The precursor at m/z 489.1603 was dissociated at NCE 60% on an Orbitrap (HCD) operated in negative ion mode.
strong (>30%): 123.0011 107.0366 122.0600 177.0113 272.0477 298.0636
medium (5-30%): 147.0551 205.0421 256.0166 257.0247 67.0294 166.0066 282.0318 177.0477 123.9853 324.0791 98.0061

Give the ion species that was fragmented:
[M-H]-
What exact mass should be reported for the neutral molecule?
490.1675
Which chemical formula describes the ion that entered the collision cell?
C26H25N4O4S-
Elemental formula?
C26H26N4O4S
Compound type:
Organoheterocyclic compounds / Thienopyrimidines
Putative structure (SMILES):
COc1cccc(NC(=O)C2CCCN(c3nc4ccsc4c(=O)n3-c3cccc(OC)c3)C2)c1
Putative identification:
N-(3-METHOXYPHENYL)-1-[3-(3-METHOXYPHENYL)-4-OXO-3H,4H-THIENO[3,2-D]PYRIMIDIN-2-YL]PIPERIDINE-3-CARBOXAMIDE
